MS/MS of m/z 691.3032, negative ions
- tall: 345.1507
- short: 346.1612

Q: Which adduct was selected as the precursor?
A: [2M-H]-
Q: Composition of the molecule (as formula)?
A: C15H26N2O5S
Q: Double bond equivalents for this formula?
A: 4
Q: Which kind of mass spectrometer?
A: Bruker timsTOF Pro 2
Q: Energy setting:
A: 20 eV
Q: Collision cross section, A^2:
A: 259.4
